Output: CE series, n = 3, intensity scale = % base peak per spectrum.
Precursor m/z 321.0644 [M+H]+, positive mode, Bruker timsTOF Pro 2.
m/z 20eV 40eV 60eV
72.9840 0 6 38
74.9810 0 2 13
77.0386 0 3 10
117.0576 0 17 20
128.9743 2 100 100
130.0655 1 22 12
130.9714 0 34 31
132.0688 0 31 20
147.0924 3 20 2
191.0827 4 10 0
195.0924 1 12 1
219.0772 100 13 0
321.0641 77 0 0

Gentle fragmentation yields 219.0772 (C11H11N2O3+) as the main ion, while stronger fragmentation makes 128.9743 (C5H2ClO2+) the main ion.
Determine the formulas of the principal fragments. 219.0772 C11H11N2O3+, 195.0924 C13H11N2+, 191.0827 C10H11N2O2+, 147.0924 C9H11N2+, 132.0688 C8H8N2+, 130.0655 C9H8N+, 128.9743 C5H2ClO2+, 117.0576 C8H7N+. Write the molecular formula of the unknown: C15H13ClN2O4. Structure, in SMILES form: Cc1c(NC(=O)c2ccc(Cl)o2)cccc1N1CCOC1=O.
